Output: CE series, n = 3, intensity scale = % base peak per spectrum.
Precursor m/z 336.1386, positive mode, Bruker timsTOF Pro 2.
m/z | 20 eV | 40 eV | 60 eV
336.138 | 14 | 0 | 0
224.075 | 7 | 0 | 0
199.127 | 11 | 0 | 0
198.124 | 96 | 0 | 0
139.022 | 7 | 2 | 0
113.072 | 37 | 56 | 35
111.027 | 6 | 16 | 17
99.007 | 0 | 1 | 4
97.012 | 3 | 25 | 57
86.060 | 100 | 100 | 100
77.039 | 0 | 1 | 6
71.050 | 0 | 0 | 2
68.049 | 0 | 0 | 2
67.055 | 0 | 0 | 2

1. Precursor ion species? [M+H]+
2. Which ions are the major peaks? 198.124 C9H16N3O2+; 113.072 C5H9N2O+; 111.027 C6H7S+; 97.012 C5H5S+; 86.060 C4H8NO+
3. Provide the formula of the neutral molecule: C16H21N3O3S
4. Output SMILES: CC(C)c1nnc(C2COCCN2C(=O)CCc2ccsc2)o1
5. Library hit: 1-{3-[5-(propan-2-yl)-1,3,4-oxadiazol-2-yl]morpholin-4-yl}-3-(thiophen-3-yl)propan-1-one
